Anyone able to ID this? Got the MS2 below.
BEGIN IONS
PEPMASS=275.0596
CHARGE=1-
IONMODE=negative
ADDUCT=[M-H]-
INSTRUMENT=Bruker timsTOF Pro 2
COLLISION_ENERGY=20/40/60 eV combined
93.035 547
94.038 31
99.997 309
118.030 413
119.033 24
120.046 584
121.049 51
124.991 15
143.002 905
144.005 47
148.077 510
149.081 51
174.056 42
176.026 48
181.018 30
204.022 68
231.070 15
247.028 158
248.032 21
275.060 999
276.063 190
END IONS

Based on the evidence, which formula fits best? C14H13ClN2O2. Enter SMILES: O=C(NC1CCOc2ccccc21)c1cc(Cl)c[nH]1. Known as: 4-chloro-N-(3,4-dihydro-2H-1-benzopyran-4-yl)-1H-pyrrole-2-carboxamide.
